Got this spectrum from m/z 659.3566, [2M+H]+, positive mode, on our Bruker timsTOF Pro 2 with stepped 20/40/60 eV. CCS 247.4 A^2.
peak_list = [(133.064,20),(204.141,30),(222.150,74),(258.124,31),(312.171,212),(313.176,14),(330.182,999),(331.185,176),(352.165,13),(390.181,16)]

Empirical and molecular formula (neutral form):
C18H23N3O3
Give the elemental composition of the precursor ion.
C36H47N6O6+
Major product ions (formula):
330.182 C18H24N3O3+, 312.171 C18H22N3O2+, 258.124 C14H16N3O2+, 222.150 C13H20NO2+
In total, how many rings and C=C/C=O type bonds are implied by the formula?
9
Candidate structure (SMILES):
C(=O)(Cc1ccn[nH]1)N1CC(COc2ccccc2)OC(C)(C)C1
